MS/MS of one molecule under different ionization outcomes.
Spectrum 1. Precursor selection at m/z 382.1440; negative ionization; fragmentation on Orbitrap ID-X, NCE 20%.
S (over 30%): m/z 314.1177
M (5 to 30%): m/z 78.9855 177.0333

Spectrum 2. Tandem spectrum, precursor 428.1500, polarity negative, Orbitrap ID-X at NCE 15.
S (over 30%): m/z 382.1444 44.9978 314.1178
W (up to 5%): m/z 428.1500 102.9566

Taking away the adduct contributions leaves 383.1513 from 382.1440 as [M-H]-; 383.1518 from 428.1500 as [M+HCOO]-.
{"formula": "C17H25N3O5S", "fragments": "from the [M+HCOO]- precursor, 382.1444 C17H24N3O5S-, 314.1178 C13H20N3O4S-", "smiles": "O=C(NCCN1CCS(=O)(=O)CC1)C1CCCCN1C(=O)c1ccco1"}
